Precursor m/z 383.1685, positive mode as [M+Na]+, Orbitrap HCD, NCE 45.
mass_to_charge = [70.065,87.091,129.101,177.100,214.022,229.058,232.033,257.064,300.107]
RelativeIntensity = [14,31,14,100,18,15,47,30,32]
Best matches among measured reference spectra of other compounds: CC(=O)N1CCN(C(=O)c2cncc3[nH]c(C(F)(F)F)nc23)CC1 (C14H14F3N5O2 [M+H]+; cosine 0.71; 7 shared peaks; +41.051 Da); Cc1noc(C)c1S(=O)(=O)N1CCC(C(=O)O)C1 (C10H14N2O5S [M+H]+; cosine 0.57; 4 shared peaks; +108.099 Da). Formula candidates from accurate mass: C14H29FO9 (-0.8 ppm), C18H24N4O4 (-1.3 ppm), C18H30ClFN2S (-2.6 ppm), C11H30ClN6O3P (-3.5 ppm), C15H25FN4O5 (-4.5 ppm); 30 CHNOPSFCl formulas within 5 ppm. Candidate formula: C18H24N4O4. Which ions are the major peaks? 229.058 C10H10N2NaO3+; 177.100 C8H14N2NaO+; 87.091 C4H11N2+. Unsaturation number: 9. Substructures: amide; urea; benzene ring; pyrrolidine. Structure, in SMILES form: NC(=O)COc1cccc(CNC(=O)N2CCCC2C(=O)NC2CC2)c1.
